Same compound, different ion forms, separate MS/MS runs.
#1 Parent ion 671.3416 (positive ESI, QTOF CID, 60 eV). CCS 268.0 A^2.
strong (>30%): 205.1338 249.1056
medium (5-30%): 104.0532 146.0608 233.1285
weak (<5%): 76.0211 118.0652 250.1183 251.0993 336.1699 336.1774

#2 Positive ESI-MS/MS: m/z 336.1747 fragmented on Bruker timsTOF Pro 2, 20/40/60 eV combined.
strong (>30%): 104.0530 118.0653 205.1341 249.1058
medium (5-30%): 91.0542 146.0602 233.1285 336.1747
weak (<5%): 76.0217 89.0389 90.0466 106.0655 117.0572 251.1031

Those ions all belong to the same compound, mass 335.1672 from 671.3416 as [2M+H]+; 335.1674 from 336.1747 as [M+H]+.
Which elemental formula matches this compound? C17H25N3O2S. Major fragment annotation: from the [2M+H]+ precursor, 249.1056 C13H17N2OS+, 233.1285 C13H17N2O2+, 205.1338 C12H17N2O+, 146.0608 C9H8NO+, 104.0532 C4H10NS+. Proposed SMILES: CCCNC(=O)CNc1ccc(CC(=O)N2CCSCC2)cc1.
